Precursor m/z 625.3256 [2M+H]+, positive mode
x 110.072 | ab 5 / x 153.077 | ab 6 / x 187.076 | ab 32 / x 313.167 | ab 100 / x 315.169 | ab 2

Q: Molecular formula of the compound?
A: C17H20N4O2
Q: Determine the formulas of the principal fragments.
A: 313.167 C17H21N4O2+, 187.076 C12H11O2+, 153.077 C6H9N4O+, 110.072 C5H8N3+
Q: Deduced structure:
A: CCn1cnnc1CNC(=O)c1oc2c(C)ccc(C)c2c1C
Q: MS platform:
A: Bruker timsTOF Pro 2
Q: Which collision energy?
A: stepped 20/40/60 eV
Q: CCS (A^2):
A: 236.1
